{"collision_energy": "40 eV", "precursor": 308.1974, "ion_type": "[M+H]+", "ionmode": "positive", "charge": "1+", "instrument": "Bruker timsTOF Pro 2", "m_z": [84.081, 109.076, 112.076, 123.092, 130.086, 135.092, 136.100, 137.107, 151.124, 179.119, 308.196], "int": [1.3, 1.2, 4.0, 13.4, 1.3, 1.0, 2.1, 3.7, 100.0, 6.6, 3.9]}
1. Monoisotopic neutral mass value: 307.1896
2. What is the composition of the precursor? C16H26N3O3+
3. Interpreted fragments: 179.119 C10H15N2O+, 151.124 C9H15N2+, 137.107 C8H13N2+, 123.092 C7H11N2+, 112.076 C6H10NO+
4. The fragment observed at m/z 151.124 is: C9H15N2+
5. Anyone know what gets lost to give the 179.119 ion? C6H11NO2
6. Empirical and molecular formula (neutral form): C16H25N3O3
7. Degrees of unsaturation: 6
8. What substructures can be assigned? carboxylic acid; amide; pyrrolidine; pyrazole
9. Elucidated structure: CCc1nn(C)c(CC)c1CC(=O)N1CC(C)C(C(=O)O)C1
